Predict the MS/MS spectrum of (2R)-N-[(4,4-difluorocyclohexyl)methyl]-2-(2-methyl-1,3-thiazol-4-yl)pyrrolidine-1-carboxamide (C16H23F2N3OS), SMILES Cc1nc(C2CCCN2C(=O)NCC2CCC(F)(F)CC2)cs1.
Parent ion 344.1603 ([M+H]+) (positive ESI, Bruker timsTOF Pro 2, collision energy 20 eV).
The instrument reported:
# ProductMz,relative abundance
152.0533,6
169.0798,100
171.0759,5
195.0589,10
344.1614,24
